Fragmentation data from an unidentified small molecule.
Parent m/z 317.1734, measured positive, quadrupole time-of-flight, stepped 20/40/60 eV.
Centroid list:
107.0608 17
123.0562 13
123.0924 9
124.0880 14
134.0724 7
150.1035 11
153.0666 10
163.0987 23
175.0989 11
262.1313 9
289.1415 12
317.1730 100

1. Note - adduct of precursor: [M+H]+
2. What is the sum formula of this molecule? C15H20N6O2
3. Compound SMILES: CCn1c(=O)c2c(nc(-n3nc(C)cc3C)n2CC)n(C)c1=O
4. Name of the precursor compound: 8-(3,5-dimethyl-1H-pyrazol-1-yl)-1,7-diethyl-3-methyl-2,3,6,7-tetrahydro-1H-purine-2,6-dione
